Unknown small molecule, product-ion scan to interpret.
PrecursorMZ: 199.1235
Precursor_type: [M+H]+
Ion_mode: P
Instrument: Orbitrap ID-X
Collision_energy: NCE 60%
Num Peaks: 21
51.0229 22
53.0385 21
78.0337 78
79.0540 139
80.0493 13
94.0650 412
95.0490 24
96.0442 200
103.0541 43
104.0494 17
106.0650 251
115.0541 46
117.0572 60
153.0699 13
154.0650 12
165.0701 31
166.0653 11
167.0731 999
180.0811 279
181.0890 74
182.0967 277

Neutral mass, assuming [M+H]+: 199.1235 - 1.0073 = 198.1162 Da.
Mass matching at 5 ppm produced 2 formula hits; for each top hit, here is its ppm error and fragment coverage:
C13H14N2 +2.7 ppm, 82%
C10H15FN2O -3.1 ppm, 38%
Best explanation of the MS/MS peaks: C13H14N2 (+2.7 ppm, RDBE 8).
Explaining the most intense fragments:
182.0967 C13H12N+, loss of ammonia (H3N)
181.0890 C13H11N+, loss of H4N
106.0650 C7H8N+, loss of C6H7N
103.0541 C8H7+, loss of C5H8N2
94.0650 C6H8N+, loss of C7H7N
79.0540 C6H7+, loss of C7H8N2
78.0337 C5H4N+, loss of C8H11N
Give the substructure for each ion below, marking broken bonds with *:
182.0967 *C(Cc1ccccn1)c1ccccc1
181.0890 *C(Cc1ccccn1)c1ccccc1
106.0650 *C(N)c1ccccc1
103.0541 *CC(*)c1ccccc1
Our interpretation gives Lanicemine (C13H14N2): n1ccccc1CC(N)c1ccccc1
Can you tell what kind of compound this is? Organic nitrogen compounds > Organonitrogen compounds > Amines
